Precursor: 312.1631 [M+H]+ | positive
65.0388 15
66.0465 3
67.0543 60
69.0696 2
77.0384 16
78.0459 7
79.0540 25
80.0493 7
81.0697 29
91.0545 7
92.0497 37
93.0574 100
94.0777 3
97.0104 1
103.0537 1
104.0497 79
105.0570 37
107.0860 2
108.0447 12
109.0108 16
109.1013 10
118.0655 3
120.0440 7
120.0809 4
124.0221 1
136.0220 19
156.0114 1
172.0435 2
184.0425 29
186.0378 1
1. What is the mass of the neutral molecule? 311.1555
2. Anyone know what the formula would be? C16H25NO3S
3. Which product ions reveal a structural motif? 77.0384 = phenyl
4. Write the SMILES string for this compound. C1(CCOC)(CNc2ccccc2S(C)(=O)=O)CCCC1
5. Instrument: Bruker timsTOF Pro 2
6. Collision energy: 60 eV
7. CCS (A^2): 169.5
